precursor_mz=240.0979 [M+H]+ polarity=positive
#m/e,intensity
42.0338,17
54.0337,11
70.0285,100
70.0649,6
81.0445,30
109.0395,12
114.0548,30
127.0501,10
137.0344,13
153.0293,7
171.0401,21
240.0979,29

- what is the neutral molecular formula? C10H13N3O4
- Can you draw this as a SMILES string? Cn1nc(C(=O)N2CCOCC2)cc1C(=O)O
- Instrument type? Orbitrap ID-X
- Energy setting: NCE 60%
